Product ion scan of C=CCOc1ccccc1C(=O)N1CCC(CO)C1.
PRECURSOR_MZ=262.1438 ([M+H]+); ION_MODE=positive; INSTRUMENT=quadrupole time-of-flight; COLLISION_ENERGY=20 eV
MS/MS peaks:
ABUNDANT (> 30 %):
161.0601 [C10H9O2+], 128.0711 [C6H10NO2+], 262.1448 [C15H20NO3+]
LESS ABUNDANT (5–30 %):
102.0920 [C5H12NO+], 190.0869 [C11H12NO2+], 133.0291 [C8H5O2+], 133.0652 [C9H9O+], 221.1048 [C12H15NO3+]
